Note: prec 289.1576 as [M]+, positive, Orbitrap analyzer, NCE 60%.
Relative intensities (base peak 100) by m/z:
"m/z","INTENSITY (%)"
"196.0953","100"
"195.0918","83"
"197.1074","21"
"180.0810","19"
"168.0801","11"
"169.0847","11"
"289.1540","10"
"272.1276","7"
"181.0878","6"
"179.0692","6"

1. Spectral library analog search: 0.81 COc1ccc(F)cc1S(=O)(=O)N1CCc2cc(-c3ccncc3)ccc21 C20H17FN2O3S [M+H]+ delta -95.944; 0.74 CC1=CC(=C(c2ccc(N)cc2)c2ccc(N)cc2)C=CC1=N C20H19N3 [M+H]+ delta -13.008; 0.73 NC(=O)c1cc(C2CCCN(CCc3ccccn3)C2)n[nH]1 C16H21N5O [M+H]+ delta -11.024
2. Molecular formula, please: C19H19N3
3. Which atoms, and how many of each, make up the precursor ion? C19H19N3+
4. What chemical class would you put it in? Triphenyl compounds
5. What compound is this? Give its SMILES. Nc1ccc(C(c2ccc(N)cc2)c2ccc(N)cc2)cc1
